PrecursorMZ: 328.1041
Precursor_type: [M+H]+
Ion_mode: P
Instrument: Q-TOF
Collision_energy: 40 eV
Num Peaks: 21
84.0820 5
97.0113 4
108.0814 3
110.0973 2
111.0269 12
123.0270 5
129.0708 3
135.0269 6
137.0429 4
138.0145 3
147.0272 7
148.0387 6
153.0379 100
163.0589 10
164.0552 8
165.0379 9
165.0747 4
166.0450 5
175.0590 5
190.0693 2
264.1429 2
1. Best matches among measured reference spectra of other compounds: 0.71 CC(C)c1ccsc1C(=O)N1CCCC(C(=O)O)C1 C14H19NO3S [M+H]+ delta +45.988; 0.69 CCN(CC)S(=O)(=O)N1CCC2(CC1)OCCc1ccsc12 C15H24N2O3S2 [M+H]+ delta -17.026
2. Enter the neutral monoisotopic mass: 327.0963
3. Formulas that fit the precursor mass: C15H21NO3S2 (+1.6 ppm), C12H14FN5O5 (-3.3 ppm), C12H20ClF2N3OS (-4.7 ppm); 57 CHNOPSFCl formulas within 10 ppm
4. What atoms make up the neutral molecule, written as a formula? C15H21NO3S2
5. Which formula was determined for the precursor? C15H22NO3S2+
6. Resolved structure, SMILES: CC1(S(=O)(=O)N2CCC3(CC2)OCCc2ccsc23)CC1
7. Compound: 1-[(1-methylcyclopropyl)sulfonyl]-4',5'-dihydrospiro[piperidine-4,7'-thieno[2,3-c]pyran]
